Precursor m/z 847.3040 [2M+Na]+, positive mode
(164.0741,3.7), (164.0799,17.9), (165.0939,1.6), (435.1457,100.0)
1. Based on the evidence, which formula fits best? C21H24N4O3S
2. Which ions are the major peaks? 164.0799 C6H11N3NaO+
3. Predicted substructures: amide, urea, benzene ring, piperazine, thiophene
4. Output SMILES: CC(C)c1ccc(C(=O)Nc2sccc2C(=O)N2CCN3C(=O)NCC3C2)cc1
5. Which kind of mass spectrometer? Bruker timsTOF Pro 2
6. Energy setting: 60 eV
7. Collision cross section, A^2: 284.1
